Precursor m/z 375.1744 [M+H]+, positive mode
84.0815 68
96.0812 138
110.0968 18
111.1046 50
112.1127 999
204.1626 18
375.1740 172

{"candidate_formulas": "C15H29F3N2OS2 (-0.6 ppm), C20H26N2O3S (+1.9 ppm), C22H24F2O3 (-6.0 ppm); 90 CHNOPSFCl formulas within 10 ppm", "formula": "C20H26N2O3S", "fragments": "112.1127 C7H14N+; 111.1046 C7H13N+; 96.0812 C6H10N+; 84.0815 C5H10N+", "smiles": "CCN1CCC(N(c2ccccc2)S(=O)(=O)c2ccccc2OC)CC1", "instrument": "Bruker timsTOF Pro 2", "collision_energy": "20/40/60 eV combined", "ccs": "179.8"}
